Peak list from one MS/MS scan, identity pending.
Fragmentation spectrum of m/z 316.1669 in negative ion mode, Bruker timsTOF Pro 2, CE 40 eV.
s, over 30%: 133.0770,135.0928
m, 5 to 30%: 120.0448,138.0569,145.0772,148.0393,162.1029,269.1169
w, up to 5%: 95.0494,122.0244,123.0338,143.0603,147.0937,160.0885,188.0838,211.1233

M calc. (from [M-H]-): 316.1669 + 1.0073 = 317.1742 Da
How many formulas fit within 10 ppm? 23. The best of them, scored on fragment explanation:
C17H23N3O3 +0.7 ppm, 97%
C10H20FN9O2 +5.6 ppm, 97%
C13H19N9O +9.2 ppm, 97%
While C17H23N3O3 and C13H19N9O explain an equal share of the peaks, the assignment goes to C17H23N3O3 (+0.7 ppm, RDBE 8).
Major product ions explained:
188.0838 C10H10N3O-, loss of C7H12O2
162.1029 C9H12N3-, loss of C8H10O3
160.0885 C9H10N3-, loss of C8H12O3
148.0393 C8H6NO2-, loss of C9H16N2O
145.0772 C9H9N2-, loss of C8H13NO3
138.0569 C7H8NO2-, loss of C10H14N2O
135.0928 C8H11N2-, loss of C9H11NO3
133.0770 C8H9N2-, loss of C9H13NO3
120.0448 C7H6NO-, loss of C10H16N2O2
So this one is 2-[(2S,4R)-1-(2,4-dimethylfuran-3-carbonyl)-4-methoxypyrrolidin-2-yl]-4,5-dimethyl-1H-imidazole, C17H23N3O3, with SMILES COC1CC(c2nc(C)c(C)[nH]2)N(C(=O)c2c(C)coc2C)C1.
